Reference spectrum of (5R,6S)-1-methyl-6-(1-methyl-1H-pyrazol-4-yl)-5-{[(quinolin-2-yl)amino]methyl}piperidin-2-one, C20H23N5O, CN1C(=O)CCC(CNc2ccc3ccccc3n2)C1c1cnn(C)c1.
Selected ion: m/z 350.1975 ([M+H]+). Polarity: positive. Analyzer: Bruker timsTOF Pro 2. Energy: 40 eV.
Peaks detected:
157.0767 = 1.00 = C10H9N2+
128.0499 = 0.14 = C9H6N+
133.0765 = 0.13 = C8H9N2+
121.0765 = 0.06 = C7H9N2+
194.1294 = 0.05 = C10H16N3O+
175.0868 = 0.03 = C10H11N2O+
163.0870 = 0.03 = C9H11N2O+
206.1291 = 0.02 = C11H16N3O+
